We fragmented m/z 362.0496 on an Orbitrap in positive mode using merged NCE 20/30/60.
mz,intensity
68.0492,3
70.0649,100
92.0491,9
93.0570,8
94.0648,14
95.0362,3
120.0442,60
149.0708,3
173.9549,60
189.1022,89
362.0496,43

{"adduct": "[M+H]+", "formula": "C16H16BrN3O2", "fragments": "189.1022 C11H13N2O+, 173.9549 C5H5BrNO+, 149.0708 C8H9N2O+, 120.0442 C7H6NO+, 94.0648 C6H8N+, 93.0570 C6H7N+, 92.0491 C6H6N+, 70.0649 C4H8N+", "diagnostic_ions": "70.0649 = pyrrolinium (proline/pyrrolidine immonium)", "smiles": "O=C(Cc1cccnc1)N1CCC(Oc2ccncc2Br)C1"}
